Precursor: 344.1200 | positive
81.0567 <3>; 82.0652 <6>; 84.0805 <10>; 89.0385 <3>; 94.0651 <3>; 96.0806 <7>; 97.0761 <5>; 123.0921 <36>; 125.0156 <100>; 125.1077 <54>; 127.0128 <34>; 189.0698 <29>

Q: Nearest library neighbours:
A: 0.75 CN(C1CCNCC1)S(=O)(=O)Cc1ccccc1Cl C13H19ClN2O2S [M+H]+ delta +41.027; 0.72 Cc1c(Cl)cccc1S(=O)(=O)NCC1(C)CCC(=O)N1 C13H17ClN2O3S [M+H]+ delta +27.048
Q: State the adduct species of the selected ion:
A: [M+H]+
Q: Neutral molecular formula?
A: C15H22ClN3O2S
Q: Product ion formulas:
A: 125.1077 C7H13N2+; 125.0156 C7H6Cl+; 123.0921 C7H11N2+; 96.0806 C6H10N+; 84.0805 C5H10N+
Q: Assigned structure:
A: CN(Cc1ccc(Cl)cc1)S(=O)(=O)N1CCN2CCCC2C1
Q: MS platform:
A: Bruker timsTOF Pro 2
Q: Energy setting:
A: 40 eV
Q: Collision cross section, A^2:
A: 175.2
